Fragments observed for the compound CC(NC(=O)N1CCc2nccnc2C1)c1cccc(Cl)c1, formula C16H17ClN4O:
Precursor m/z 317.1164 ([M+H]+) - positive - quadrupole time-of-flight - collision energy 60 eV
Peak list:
> 77.040 ... 45
> 80.051 ... 3
> 92.050 ... 14
> 93.045 ... 9
> 102.047 ... 5
> 103.055 ... 100
> 107.061 ... 27
> 119.061 ... 38
> 133.064 ... 3
> 134.072 ... 18
> 139.031 ... 22
> 162.067 ... 14
